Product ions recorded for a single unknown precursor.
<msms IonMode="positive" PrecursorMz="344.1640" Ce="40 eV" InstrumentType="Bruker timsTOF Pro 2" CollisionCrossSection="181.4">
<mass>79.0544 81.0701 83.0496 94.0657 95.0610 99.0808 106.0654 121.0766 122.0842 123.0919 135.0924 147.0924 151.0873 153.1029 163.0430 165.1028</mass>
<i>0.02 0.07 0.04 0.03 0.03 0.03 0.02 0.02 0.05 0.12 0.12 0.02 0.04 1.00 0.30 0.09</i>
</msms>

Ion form [M+H]+; neutral M computed as 344.1640 - 1.0073 = 343.1567.
Formula: C15H25N3O4S, +0.4 ppm, RDBE 5 (one of 50 candidates at 10 ppm).
Top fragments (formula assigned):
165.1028 C9H13N2O+, loss of C6H13NO3S
163.0430 C6H11O3S+, loss of C9H15N3O
153.1029 C8H13N2O+, loss of C7H13NO3S
135.0924 C8H11N2+, loss of C7H15NO4S
123.0919 C7H11N2+, loss of C8H15NO4S
122.0842 C7H10N2+, loss of C8H16NO4S
81.0701 C6H9+, loss of C9H17N3O4S
Which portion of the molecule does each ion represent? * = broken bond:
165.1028 *CC1CCOC1c1ccnn1C
163.0430 *S(=O)(=O)CC1CCOCC1
153.1029 *C1CCOC1c1ccnn1C
Spectrum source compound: Cn1nccc1C1OCCC1CNS(=O)(=O)CC1CCOCC1, C15H25N3O4S.
